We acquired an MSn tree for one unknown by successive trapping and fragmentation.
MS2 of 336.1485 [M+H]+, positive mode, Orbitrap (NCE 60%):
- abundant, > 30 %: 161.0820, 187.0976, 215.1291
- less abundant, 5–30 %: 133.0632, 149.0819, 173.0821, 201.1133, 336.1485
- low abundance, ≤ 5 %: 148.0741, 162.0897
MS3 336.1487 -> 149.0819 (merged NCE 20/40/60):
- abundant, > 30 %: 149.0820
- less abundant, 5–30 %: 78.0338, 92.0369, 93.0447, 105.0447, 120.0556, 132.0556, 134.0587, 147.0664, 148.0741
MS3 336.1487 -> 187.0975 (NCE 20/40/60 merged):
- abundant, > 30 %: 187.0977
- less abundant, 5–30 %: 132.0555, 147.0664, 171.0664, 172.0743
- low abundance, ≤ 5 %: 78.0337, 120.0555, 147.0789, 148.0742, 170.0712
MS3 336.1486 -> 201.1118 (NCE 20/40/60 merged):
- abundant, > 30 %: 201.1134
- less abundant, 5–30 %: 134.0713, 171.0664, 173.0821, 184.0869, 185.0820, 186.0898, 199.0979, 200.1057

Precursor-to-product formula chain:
C15H22N5O2S+ -(C8H13NO2S)-> C7H9N4+
C15H22N5O2S+ -(C5H11NO2S)-> C10H11N4+
Elemental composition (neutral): C15H21N5O2S
Resolved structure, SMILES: Cn1c(N2CCCC(NS(=O)(=O)C3CC3)C2)nc2cccnc21
